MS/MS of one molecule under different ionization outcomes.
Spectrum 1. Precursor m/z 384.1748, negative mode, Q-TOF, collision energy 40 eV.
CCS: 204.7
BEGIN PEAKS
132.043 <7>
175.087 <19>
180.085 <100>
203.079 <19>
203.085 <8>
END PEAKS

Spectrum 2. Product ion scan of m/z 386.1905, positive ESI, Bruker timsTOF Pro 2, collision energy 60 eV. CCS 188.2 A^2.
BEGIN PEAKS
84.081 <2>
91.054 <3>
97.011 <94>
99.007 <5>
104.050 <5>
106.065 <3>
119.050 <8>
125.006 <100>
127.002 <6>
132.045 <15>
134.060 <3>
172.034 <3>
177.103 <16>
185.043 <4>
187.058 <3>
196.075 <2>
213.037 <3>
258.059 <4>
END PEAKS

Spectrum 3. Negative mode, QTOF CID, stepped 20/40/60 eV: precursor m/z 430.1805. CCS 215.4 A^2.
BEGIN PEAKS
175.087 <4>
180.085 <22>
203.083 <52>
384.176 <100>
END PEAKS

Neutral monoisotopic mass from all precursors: 385.1821 from 384.1748 as [M-H]-; 385.1832 from 386.1905 as [M+H]+; 385.1823 from 430.1805 as [M+HCOO]-.
Question: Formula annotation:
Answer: C21H27N3O2S
Question: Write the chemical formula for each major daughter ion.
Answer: from the [M-H]- precursor, 180.085 C10H14NS-; 175.087 C10H11N2O-
Question: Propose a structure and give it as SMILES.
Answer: s1c(CN2CCCCC2)ccc1C(=O)NCc1cccc(C(=O)NCC)c1
Question: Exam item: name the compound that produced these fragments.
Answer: N-{[3-(ethylcarbamoyl)phenyl]methyl}-5-[(piperidin-1-yl)methyl]thiophene-2-carboxamide
